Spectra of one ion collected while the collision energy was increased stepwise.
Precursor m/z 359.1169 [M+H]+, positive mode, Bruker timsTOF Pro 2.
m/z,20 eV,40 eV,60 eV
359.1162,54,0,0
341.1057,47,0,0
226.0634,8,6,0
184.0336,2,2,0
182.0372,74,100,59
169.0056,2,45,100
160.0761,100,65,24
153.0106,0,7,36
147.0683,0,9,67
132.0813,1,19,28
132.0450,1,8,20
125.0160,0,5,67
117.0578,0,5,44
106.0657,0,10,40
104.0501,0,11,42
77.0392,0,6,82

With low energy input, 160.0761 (C10H10NO+) is the prominent product ion; with high energy input, 169.0056 (C8H6ClO2+) is.
fragments: 341.1057 C19H18ClN2O2+, 182.0372 C9H9ClNO+, 169.0056 C8H6ClO2+, 160.0761 C10H10NO+, 153.0106 C8H6ClO+, 132.0813 C9H10N+, 132.0450 C8H6NO+, 125.0160 C7H6Cl+
formula: C19H19ClN2O3
smiles: CN(Cc1c(Cl)cccc1C(=O)O)C1CCN(c2ccccc2)C1=O
